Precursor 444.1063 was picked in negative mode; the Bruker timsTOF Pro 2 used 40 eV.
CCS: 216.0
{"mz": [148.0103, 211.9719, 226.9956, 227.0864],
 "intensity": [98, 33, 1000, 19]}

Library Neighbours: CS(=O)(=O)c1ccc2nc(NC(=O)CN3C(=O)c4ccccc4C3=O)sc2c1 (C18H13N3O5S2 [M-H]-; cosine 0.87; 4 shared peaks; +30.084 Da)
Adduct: [M-H]-
Formula: C21H23N3O4S2
Precursor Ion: C21H22N3O4S2-
Groups: amide; sulfone; benzene ring; thiazole
Smiles: c1(C(=O)NC(C(=O)Nc2nc3ccc(S(C)(=O)=O)cc3s2)C(C)C)cccc(C)c1
